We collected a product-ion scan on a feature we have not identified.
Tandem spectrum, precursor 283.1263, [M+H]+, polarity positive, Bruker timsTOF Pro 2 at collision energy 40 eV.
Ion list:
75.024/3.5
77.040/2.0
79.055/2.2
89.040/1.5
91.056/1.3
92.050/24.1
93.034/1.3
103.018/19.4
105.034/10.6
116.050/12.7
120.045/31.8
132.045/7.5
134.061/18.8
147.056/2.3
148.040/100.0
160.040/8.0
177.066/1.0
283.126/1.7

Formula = C14H16F2N2O2
Smiles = c1ccc(C(=O)N2CC(C)(CC(F)F)C2)cc1C(N)=O
